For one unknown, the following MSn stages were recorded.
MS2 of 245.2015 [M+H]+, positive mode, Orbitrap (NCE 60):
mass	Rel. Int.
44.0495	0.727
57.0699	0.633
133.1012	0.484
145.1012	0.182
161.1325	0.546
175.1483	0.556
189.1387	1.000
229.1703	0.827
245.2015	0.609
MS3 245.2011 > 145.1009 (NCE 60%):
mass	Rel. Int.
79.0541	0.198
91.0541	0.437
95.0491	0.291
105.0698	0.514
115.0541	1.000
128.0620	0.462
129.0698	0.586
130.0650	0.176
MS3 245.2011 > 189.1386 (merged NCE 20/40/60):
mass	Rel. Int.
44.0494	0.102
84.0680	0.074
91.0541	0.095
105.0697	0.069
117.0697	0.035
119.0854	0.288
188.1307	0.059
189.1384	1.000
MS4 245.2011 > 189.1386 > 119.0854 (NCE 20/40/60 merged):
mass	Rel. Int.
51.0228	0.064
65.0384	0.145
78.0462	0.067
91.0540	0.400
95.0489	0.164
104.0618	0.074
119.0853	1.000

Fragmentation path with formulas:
C16H25N2+ -(C5H12N2)-> C11H13+
C16H25N2+ -(C4H8)-> C12H17N2+ -(C3H6N2)-> C9H11+
- Molecular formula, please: C16H24N2
- Predicted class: Benzene and substituted derivatives / Phenylpropanes
- What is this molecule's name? xylometazoline
- Canonical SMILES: Cc1cc(C(C)(C)C)cc(C)c1CC1=NCCN1
